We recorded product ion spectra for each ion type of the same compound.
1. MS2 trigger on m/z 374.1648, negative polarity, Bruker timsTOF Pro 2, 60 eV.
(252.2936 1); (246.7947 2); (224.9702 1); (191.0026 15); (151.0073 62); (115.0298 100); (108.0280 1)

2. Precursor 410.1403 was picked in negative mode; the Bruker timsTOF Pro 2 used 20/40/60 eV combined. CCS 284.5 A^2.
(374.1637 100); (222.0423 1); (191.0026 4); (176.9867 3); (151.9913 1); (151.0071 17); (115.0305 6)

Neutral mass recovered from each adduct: 375.1721 from 374.1648 as [M-H]-; 375.1709 from 410.1403 as [M+Cl]-.
Q: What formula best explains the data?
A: C20H26ClN3O2
Q: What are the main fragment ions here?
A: from the [M-H]- precursor, 191.0026 C9H4ClN2O-; 151.0073 C7H4ClN2-; 115.0298 C7H3N2-
Q: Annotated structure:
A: Clc1cc(NC(=O)CCN2CCC(OC3CCCC3)CC2)ccc1C#N
